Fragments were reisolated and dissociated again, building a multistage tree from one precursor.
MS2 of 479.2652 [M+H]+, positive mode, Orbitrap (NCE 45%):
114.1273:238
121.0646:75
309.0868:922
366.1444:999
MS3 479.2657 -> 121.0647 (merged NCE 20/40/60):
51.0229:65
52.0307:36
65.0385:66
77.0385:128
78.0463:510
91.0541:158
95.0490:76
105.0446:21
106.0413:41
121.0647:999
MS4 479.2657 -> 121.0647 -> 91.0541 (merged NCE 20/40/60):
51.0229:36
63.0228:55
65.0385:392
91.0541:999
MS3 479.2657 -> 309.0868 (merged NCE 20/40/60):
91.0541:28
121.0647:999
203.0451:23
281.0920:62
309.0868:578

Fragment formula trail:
C27H35N4O4+ -(C19H26N4O3)-> C8H9O+ -(CH2O)-> C7H7+
C27H35N4O4+ -(C10H22N2)-> C17H13N2O4+
FORMULA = C27H34N4O4
SMILES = CCC1CCCCN1CCCNC(=O)c1ccc2c(=O)n(Cc3ccc(OC)cc3)c(=O)[nH]c2c1
